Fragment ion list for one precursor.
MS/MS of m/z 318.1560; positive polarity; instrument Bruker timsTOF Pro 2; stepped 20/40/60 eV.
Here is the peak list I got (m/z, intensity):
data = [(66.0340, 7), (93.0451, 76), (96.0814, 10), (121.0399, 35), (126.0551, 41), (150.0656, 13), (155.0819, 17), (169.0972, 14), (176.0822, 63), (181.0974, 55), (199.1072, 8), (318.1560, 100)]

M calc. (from [M+H]+): 318.1560 - 1.0073 = 317.1487 Da
10 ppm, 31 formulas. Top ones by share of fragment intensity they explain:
C15H19N5O3 -0.2 ppm, 100%
C10H20ClN9O +2.5 ppm, 81%
C9H20N9O2P +3.0 ppm, 100%
C12H20FN5O4 -3.8 ppm, 81%
C13H18F3N5O +7.5 ppm, 100%
Tie-break: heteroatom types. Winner C15H19N5O3 (-0.2 ppm, RDBE 9); runner-up C9H20N9O2P needs more element kinds.
Assigned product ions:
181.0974 C9H13N2O2+, loss of C6H7N3O
176.0822 C9H10N3O+, loss of C6H10N2O2
169.0972 C8H13N2O2+, loss of C7H7N3O
155.0819 C7H11N2O2+, loss of C8H9N3O
150.0656 C7H8N3O+, loss of C8H12N2O2
126.0551 C6H8NO2+, loss of C9H12N4O
121.0399 C6H5N2O+, loss of C9H15N3O2
96.0814 C6H10N+, loss of C9H10N4O3
93.0451 C5H5N2+, loss of C10H15N3O3
Structural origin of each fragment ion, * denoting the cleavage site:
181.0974 *CC(C*)N1CC(C(=O)NC)CC1=O
176.0822 *C1CN(C(=O)c2cnc(C)cn2)C1
155.0819 *C(*)N1CC(C(=O)NC)CC1=O
126.0551 *CC(CC(*)=O)C(=O)NC
So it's CNC(=O)C1CC(=O)N(C2CN(C(=O)c3cnc(C)cn3)C2)C1, which fits C15H19N5O3.
Stereochemical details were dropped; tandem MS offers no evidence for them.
